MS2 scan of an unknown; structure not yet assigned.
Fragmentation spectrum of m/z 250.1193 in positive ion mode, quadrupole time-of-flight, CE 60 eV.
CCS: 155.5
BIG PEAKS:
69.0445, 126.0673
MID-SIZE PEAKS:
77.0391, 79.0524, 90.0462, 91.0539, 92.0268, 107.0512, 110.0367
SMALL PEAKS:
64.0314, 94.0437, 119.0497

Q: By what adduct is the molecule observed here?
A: [M+H]+
Q: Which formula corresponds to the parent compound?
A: C12H15N3O3
Q: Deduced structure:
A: COc1cccc(OCCn2ncn(C)c2=O)c1
